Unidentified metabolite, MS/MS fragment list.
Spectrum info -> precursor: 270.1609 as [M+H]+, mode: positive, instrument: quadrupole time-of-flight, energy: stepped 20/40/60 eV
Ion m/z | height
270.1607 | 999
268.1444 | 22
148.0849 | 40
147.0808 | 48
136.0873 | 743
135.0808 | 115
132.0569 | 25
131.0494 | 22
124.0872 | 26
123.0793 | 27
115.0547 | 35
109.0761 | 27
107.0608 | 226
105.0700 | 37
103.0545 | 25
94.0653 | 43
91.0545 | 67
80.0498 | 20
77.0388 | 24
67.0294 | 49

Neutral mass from [M+H]+: 270.1609 - 1.0073 = 269.1536 Da.
10 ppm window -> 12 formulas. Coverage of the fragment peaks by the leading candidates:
C13H20FN3O2 -1.2 ppm, 94%
C16H19N3O +3.0 ppm, 98%
C9H16FN9 +8.7 ppm, 86%
C13H23N3OS -9.5 ppm, 91%
C16H19N3O accounts for the largest share of fragment intensity and is selected (+3.0 ppm, RDBE 9).
Product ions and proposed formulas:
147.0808 C10H11O+, loss of C6H9N3
136.0873 C7H10N3+, loss of C9H10O
135.0808 C9H11O+, loss of C7H9N3
115.0547 C9H7+, loss of C7H13N3O
107.0608 C6H7N2+, loss of C10H13NO
105.0700 C8H9+, loss of C8H11N3O
91.0545 C7H7+, loss of C9H13N3O; benzyl/tropylium
Answer: C16H19N3O, COc1ccc2c(c1)CN(c1nc(C)cc(C)n1)CC2
